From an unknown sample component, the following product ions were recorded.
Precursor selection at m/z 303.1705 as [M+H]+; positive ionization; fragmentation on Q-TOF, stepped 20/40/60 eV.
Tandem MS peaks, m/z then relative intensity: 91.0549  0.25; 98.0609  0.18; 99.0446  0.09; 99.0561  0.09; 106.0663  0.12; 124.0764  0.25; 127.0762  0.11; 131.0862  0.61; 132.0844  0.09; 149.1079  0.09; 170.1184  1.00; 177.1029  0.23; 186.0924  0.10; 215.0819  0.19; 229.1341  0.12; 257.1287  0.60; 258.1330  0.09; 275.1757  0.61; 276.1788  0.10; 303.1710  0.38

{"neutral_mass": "302.1630", "precursor_ion": "C17H23N2O3+", "fragments": "275.1757 C16H23N2O2+; 257.1287 C15H17N2O2+; 170.1184 C9H16NO2+; 124.0764 C7H10NO+; 91.0549 C7H7+", "neutral_losses": "CO (carbon monoxide) to 275.1757, C2H6O (ethanol) to 257.1287", "formula": "C17H22N2O3", "smiles": "CCOC1CC(C(=O)N2CCNC(=O)C2c2ccccc2)C1"}
